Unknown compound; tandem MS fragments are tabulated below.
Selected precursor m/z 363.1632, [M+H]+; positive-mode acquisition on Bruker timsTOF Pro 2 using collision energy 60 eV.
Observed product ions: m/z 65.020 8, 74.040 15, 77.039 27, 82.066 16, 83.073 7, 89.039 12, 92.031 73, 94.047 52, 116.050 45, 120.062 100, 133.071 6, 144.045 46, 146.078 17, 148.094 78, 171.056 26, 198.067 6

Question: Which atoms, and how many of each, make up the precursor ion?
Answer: C18H21F2N4O2+
Question: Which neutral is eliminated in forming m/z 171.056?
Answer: C8H14F2N2O
Question: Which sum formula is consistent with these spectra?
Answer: C18H20F2N4O2
Question: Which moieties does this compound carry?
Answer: amide; tertiary amine; benzene ring; piperidine
Question: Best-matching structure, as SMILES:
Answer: O=C(NC1CCN(CC(F)F)CC1)c1cnc(Oc2ccccc2)cn1
